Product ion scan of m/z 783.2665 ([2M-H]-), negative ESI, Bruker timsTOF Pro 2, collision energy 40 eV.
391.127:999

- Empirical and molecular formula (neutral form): C20H19F3N2O3
- Fragmentation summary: 391.127 C20H18F3N2O3-
